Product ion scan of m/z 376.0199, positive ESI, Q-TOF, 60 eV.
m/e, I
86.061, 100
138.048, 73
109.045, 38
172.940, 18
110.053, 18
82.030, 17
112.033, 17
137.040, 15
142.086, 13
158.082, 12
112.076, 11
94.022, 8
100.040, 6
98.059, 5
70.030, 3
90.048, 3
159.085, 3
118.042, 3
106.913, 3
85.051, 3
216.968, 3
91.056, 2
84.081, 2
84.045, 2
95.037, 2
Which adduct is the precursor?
[M+H]+
Monoisotopic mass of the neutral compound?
375.0118
Elemental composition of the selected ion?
C14H16BrFNO5+
Assign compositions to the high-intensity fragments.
172.940 C6H3BrF+, 138.048 C8H7FO+, 110.053 C7H7F+, 109.045 C7H6F+, 86.061 C4H8NO+
The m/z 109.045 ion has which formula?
C7H6F+
The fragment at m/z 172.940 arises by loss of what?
C8H13NO5
Are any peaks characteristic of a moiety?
109.045 = fluorobenzyl
Which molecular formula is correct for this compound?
C14H15BrFNO5
How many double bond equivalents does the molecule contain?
7
Functional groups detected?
carboxylic acid; amide; benzene ring; morpholine; aryl fluoride; aryl bromide
SMILES:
c1(Br)cc(F)ccc1OC(C)C(=O)N1CCOC(C(=O)O)C1
